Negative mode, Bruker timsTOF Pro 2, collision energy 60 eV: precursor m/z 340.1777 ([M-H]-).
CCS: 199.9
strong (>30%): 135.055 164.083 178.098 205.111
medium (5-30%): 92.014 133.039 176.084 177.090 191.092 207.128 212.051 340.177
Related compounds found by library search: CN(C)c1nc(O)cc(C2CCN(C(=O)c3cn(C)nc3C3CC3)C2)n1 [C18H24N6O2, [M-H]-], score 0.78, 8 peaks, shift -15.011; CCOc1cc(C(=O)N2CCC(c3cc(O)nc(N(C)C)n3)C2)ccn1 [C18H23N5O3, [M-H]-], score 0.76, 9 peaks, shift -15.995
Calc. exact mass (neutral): 341.1852
Candidate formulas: C18H23N5O2 (-0.6 ppm), C12H29Cl2N7 (-3.4 ppm), C11H28FN7S2 (+5.3 ppm); 29 CHNOPSFCl formulas within 10 ppm
Based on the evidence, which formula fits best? C18H23N5O2
Annotate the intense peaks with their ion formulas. 178.098 C9H12N3O-, 164.083 C8H10N3O-, 135.055 C7H7N2O-
Structure, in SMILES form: c1(N(C)C)nc(O)cc(C2CCN(C(=O)c3ccncc3CC)C2)n1
